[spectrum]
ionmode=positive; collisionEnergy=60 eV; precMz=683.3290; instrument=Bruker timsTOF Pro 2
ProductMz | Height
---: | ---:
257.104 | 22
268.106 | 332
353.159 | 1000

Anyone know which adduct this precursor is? [2M+Na]+
Neutral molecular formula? C17H22N4O3
Give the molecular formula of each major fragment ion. 353.159 C17H22N4NaO3+, 268.106 C13H15N3NaO2+
Groups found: tertiary amine, pyridine, morpholine
2D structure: CC(c1nc(-c2cc(CN3CCOCC3)c[nH]c2=O)no1)C1CC1
